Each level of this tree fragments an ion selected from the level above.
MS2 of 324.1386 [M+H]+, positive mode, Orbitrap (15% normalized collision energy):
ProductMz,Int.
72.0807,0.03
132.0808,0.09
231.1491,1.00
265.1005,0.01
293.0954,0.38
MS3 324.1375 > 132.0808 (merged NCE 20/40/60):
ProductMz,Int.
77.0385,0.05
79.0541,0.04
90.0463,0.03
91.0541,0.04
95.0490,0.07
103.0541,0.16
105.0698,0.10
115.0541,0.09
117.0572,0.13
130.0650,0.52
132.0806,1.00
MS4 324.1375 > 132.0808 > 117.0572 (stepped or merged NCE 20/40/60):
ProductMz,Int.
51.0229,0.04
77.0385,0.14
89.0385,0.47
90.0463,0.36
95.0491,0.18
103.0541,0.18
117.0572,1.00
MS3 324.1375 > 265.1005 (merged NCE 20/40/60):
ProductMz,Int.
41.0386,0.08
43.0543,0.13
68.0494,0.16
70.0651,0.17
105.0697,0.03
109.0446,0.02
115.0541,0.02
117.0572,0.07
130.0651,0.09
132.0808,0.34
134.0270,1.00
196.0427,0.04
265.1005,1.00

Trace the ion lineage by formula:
C15H22N3O3S+ -(C6H12N2O3S)-> C9H10N+ -(CH3)-> C8H7N+
C15H22N3O3S+ -(C2H5NO)-> C13H17N2O2S+
Which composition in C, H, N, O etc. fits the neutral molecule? C15H21N3O3S. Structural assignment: CNS(=O)(=O)N1Cc2ccccc2CC1C(=O)N1CCCC1.
